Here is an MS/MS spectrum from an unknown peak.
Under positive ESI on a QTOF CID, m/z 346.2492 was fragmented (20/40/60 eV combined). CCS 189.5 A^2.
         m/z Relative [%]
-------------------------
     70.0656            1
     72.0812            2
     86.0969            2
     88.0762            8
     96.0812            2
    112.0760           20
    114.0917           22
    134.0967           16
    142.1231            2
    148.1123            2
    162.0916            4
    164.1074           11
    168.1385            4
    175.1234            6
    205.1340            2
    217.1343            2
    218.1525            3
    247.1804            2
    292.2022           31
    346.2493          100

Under [M+H]+, neutral M equals 346.2492 - 1.0073 = 345.2419 Da.
There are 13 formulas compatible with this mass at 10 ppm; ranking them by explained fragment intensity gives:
C20H31N3O2 +0.9 ppm, 98%
C13H28FN9O +5.3 ppm, 67%
C17H32FN3O3 -2.5 ppm, 44%
C18H36NO3P -3.9 ppm, 44%
C19H36ClNO2 -4.4 ppm, 44%
Top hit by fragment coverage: C20H31N3O2 [+0.9 ppm, RDBE 7]
Fragment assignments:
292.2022 C16H26N3O2+, loss of C4H6
175.1234 C11H15N2+, loss of C9H17NO2
164.1074 C10H14NO+, loss of C10H18N2O
134.0967 C9H12N+, loss of C11H20N2O2
114.0917 C6H12NO+, loss of C14H20N2O
112.0760 C6H10NO+, loss of C14H22N2O
88.0762 C4H10NO+, loss of C16H22N2O
Cleaved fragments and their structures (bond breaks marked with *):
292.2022 *N(CC1CN(C)CCO1)C(=O)c1ccc(C(C)(C)C)cn1
164.1074 *C(=O)c1ccc(C(C)(C)C)cn1
134.0967 *c1ccc(C(C)(C)C)cn1
114.0917 *CC1CN(C)CCO1
Annotation: CN1CCOC(CN(CC2CC2)C(=O)c2ccc(C(C)(C)C)cn2)C1, C20H31N3O2
WARNING: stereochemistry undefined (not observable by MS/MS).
